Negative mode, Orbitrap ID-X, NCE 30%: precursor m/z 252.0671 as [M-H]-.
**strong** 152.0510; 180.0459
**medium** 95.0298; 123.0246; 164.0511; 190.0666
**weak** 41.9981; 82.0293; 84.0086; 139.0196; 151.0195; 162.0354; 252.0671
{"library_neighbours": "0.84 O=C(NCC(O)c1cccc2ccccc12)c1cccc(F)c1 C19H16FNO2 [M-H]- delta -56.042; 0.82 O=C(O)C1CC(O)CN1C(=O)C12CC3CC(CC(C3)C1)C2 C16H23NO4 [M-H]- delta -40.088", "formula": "C12H12FNO4", "fragments": "180.0459 C12H6NO-, 152.0510 C11H6N-, 95.0298 C6H4F-", "smiles": "O=C(O)C1CC(O)CN1C(=O)c1ccc(F)cc1"}
